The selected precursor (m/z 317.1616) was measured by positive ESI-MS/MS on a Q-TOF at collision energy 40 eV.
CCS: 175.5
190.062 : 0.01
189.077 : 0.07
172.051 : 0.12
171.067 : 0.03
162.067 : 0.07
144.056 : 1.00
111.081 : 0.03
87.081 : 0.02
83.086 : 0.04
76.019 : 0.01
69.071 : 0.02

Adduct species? [M+H]+
From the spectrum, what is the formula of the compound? C16H20N4O3
Molecular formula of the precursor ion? C16H21N4O3+
Label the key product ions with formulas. 189.077 C9H9N4O+; 172.051 C9H6N3O+; 144.056 C8H6N3+; 111.081 C7H11O+; 83.086 C6H11+
Canonical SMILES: C(=O)(NC(C)(CC(=O)O)C(C)C)c1cc(-n2cccn2)ccn1
